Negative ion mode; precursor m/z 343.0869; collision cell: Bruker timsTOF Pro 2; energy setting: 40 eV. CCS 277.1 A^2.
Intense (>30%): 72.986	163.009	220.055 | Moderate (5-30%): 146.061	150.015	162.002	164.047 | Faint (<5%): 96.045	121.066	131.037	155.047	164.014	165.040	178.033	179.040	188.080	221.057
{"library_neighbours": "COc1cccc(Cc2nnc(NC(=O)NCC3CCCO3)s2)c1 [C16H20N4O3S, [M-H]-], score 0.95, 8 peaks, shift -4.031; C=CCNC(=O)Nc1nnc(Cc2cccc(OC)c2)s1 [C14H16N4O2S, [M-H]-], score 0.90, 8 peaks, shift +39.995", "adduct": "[M-H]-", "formula": "C16H16N4O3S", "rdbe": "11", "smiles": "COc1cccc(Cc2nnc(NC(=O)NCc3ccco3)s2)c1"}
